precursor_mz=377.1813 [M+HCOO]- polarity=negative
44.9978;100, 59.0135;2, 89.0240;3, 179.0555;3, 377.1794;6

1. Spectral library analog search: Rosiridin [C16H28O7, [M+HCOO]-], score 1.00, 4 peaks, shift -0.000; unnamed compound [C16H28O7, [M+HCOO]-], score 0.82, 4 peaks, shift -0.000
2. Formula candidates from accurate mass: C16H28O7 (-1.2 ppm), C17H29FO3S (+2.9 ppm), C14H28ClF3N2O (-3.4 ppm), C9H25FN6O6 (+3.4 ppm); 15 CHNOPSFCl formulas within 5 ppm
3. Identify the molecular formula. C16H28O7
4. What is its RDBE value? 3
5. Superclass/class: Prenol lipids / Terpene glycosides
6. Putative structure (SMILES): CC(C)C1(OC2OC(CO)C(O)C(O)C2O)CC=C(CO)CC1
7. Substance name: (2R,3S,4S,5R,6S)-2-(hydroxymethyl)-6-[4-(hydroxymethyl)-1-propan-2-ylcyclohex-3-en-1-yl]oxyoxane-3,4,5-triol
8. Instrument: Orbitrap ID-X
9. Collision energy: stepped or merged NCE 20/30/60
